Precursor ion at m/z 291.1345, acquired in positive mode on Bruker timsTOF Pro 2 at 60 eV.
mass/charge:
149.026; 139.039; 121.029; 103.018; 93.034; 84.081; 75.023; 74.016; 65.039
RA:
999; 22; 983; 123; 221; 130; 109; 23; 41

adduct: [M+H]+
neutral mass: 290.1267
precursor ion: C15H19N2O4+
fragments: 149.026 C11H3N+, 121.029 C7H5O2+, 103.018 C7H3O+, 93.034 C6H5O+, 84.081 C5H10N+, 75.023 C6H3+, 65.039 C5H5+
diagnostic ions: 84.081 = tetrahydropyridinium (piperidine type)
formula: C15H18N2O4
rdbe: 8
groups: carboxylic acid; amide; benzene ring; piperidine
smiles: CC(=O)NC1CCCN(C(=O)c2ccc(C(=O)O)cc2)C1
